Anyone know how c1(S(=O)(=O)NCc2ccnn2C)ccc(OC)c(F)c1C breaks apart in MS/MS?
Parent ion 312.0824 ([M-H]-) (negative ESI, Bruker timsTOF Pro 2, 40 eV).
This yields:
**S 30-100%** 124.033 140.028 [C5H6N3S-] 232.088
**M 5-30%** 139.056 119.049 [C8H7O-] 203.017
CCS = 180.5
